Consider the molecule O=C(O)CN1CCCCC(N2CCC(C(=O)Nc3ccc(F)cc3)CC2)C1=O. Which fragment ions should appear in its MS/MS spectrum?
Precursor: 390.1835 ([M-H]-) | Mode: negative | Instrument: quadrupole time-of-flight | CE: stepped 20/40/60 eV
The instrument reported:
intense (over 30%): 346.195 [C19H25FN3O2-]	390.184 [C20H25FN3O4-]
moderate (5 to 30%): 110.042 [C6H5FN-]	221.110 [C12H14FN2O-]	233.111 [C13H14FN2O-]
faint (up to 5%): 205.115 [C12H14FN2-]
CCS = 189.8
